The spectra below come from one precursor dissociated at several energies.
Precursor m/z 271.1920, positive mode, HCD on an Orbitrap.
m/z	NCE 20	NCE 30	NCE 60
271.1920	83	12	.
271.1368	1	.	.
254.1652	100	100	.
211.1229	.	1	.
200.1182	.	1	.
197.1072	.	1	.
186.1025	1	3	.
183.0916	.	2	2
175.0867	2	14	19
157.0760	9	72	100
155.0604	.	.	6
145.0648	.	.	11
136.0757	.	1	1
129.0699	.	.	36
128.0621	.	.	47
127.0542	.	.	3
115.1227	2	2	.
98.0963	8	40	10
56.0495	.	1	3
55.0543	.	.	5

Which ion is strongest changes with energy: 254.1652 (C16H20N3+) at the low end, 157.0760 (C10H9N2+) at the high end.
adduct	[M+H]+
fragments	254.1652 C16H20N3+; 157.0760 C10H9N2+; 98.0963 C6H12N+
formula	C16H22N4
smiles	CC1CC(N)CCN1Cc1cc(-c2ccccc2)n[nH]1
